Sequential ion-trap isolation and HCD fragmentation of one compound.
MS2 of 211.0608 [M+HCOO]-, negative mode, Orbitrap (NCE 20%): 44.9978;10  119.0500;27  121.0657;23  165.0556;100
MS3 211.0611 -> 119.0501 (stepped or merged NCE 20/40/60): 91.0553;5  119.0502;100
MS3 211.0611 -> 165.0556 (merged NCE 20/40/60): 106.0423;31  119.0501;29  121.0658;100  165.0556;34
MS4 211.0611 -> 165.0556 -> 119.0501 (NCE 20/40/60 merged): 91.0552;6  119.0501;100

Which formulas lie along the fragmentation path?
C10H11O5- -(C2H4O4)-> C8H7O-
C10H11O5- -(CH2O2)-> C9H9O3- -(CH2O2)-> C8H7O-
FORMULA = C9H10O3
CLASS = Phenylpropanoic acids
SMILES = C(CC(=O)O)c1cccc(O)c1
